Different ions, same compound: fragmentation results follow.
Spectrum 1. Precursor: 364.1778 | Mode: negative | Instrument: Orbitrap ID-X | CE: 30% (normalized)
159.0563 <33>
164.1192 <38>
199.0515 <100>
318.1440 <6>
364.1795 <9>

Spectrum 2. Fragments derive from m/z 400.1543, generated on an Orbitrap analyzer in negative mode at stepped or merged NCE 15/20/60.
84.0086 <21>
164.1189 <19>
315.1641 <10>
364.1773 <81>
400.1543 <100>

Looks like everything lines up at 365.1851 from 364.1778 as [M-H]-; 365.1849 from 400.1543 as [M+Cl]- neutral.
Elemental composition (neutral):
C20H23N5O2
Assign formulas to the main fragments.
from the [M-H]- precursor, 199.0515 C11H7N2O2-, 164.1192 C9H14N3-, 159.0563 C9H7N2O-
Enter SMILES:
Cc1cc(C2CCCN(C(=O)Cn3cc(C(N)=O)c4ccccc43)C2)n[nH]1
